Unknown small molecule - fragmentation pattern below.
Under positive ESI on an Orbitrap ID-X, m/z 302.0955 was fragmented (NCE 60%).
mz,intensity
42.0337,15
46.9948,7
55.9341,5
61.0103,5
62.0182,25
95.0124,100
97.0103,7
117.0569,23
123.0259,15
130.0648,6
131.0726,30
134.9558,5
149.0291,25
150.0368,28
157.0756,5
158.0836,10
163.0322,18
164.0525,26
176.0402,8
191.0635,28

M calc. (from [M+H]+): 302.0955 - 1.0073 = 301.0882 Da
23 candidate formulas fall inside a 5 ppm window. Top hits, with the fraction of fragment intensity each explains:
C15H15N3O2S -0.9 ppm, 97%
C10H16ClN7S +1.9 ppm, 72%
C8H12FN9OS +4.2 ppm, 72%
C12H16FN3O3S -4.7 ppm, 97%
Fragment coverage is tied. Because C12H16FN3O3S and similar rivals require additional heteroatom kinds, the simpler C15H15N3O2S is chosen (-0.9 ppm; RDBE 10).
Identify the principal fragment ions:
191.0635 C10H11N2S+, loss of C5H5NO2
176.0402 C9H8N2S+, loss of C6H8NO2
163.0322 C8H7N2S+, loss of C7H9NO2
97.0103 C5H5S+, loss of C10H11N3O2
95.0124 C5H3O2+, loss of C10H13N3S
42.0337 C2H4N+, loss of C13H12N2O2S
We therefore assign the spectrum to Cn1cc(-c2ccc(CCNC(=O)c3ccoc3)s2)cn1, a compound of formula C15H15N3O2S.
